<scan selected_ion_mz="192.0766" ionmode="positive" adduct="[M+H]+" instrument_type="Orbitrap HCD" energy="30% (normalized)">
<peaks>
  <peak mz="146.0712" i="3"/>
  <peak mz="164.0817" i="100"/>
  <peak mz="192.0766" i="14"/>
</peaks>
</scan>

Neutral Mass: 191.0695
Formula: C9H9N3O2
Fragments: 164.0817 C8H10N3O+
Neutral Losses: CO (carbon monoxide) to 164.0817
Smiles: c1(C(=O)O)ccc2c(C)nn(C)c2n1
